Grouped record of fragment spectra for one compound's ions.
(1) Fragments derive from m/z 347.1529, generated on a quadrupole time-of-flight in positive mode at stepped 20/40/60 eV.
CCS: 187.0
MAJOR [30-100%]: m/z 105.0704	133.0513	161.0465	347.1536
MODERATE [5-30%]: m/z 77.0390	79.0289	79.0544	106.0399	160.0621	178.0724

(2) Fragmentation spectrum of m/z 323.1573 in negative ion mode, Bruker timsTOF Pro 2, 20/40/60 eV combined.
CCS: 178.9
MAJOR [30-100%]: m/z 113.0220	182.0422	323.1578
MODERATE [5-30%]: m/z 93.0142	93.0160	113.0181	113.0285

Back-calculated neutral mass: 324.1637 from 347.1529 as [M+Na]+; 324.1646 from 323.1573 as [M-H]-.
Formula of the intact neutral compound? C17H22F2N2O2. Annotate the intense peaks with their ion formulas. from the [M+Na]+ precursor, 178.0724 C7H11N2NaO2+, 133.0513 C8H7NO+, 105.0704 C8H9+, 79.0544 C6H7+, 79.0289 C4H3N2+. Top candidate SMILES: Fc1cc(C(C)NC(=O)NC2C3CCOC3C2(C)C)ccc1F.
